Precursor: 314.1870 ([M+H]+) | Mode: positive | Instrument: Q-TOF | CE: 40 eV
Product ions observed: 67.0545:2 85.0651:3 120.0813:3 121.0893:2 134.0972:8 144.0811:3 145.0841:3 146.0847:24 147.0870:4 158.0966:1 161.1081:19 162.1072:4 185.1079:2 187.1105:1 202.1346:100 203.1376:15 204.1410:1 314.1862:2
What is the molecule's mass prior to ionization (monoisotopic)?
313.1790
Can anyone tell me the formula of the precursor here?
C18H24N3O2+
For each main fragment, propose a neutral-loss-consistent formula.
202.1346 C12H16N3+
Annotate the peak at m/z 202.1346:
C12H16N3+
To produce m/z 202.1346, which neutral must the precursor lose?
C6H8O2
Molecular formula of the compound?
C18H23N3O2
RDBE:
9
What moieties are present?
amide, benzene ring, pyrazole
Putative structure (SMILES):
Cc1cc(C)cc(-n2nc(C)cc2NC(=O)C2CCOCC2)c1
